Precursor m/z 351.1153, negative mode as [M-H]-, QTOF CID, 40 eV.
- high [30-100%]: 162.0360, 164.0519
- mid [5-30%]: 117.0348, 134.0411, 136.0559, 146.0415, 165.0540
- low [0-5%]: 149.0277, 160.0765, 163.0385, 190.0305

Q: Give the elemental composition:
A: C20H17FN2O3
Q: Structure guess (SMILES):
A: N1C(=O)CC(C(=O)NC(C)c2cc3ccccc3o2)c2ccc(F)cc21
Q: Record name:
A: N-[1-(1-benzofuran-2-yl)ethyl]-7-fluoro-2-oxo-1,2,3,4-tetrahydroquinoline-4-carboxamide
